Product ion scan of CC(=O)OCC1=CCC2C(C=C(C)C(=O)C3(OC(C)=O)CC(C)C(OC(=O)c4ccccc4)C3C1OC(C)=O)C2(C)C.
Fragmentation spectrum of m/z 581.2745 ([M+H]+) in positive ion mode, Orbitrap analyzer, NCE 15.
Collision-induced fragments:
461.2315:0.05 = C29H33O5+
419.2227:0.03 = C27H31O4+
401.2116:0.07 = C27H29O3+
373.2162:0.03
339.1956:0.12 = C22H27O3+
297.1852:0.31
279.1747:1.00
269.1902:0.07
251.1794:0.45
241.1220:0.02
239.1434:0.03
237.1637:0.04
237.1278:0.05
223.1480:0.05
223.1116:0.03
211.1116:0.04
209.1328:0.03
195.1166:0.02
105.0331:0.19 = C7H5O+
